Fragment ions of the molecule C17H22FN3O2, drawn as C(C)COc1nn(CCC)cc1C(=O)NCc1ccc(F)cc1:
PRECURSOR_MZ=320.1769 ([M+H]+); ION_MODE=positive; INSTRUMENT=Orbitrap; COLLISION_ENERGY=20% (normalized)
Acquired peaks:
109.045 18
153.066 19
195.113 38
235.124 5
278.130 39
279.114 4
320.177 100
